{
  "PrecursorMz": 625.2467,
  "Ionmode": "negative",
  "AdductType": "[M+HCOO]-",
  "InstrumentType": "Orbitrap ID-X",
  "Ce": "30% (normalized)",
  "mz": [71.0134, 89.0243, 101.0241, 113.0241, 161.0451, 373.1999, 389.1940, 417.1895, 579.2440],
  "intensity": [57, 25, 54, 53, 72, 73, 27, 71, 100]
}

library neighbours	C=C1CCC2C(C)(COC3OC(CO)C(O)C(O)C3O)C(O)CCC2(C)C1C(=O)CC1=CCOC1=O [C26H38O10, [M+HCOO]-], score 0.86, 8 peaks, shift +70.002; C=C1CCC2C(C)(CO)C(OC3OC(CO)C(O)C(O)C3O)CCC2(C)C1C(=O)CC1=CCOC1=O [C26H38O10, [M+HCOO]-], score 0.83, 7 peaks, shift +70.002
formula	C29H40O12
fragments	579.2440 C29H39O12-; 417.1895 C23H29O7-; 373.1999 C22H29O5-; 161.0451 C6H9O5-; 113.0241 C5H5O3-; 101.0241 C4H5O3-; 89.0243 C3H5O3-; 71.0134 C3H3O2-
diagnostic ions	113.0241 = hexuronic-acid or hexose ring fragment
class	Steroidal glycosides
smiles	CC12CCC3C(CCC4(OC5OC(CO)C(O)C(O)C5O)C5OC5CCC34O)C1(O)CC(O)C2c1ccc(=O)oc1
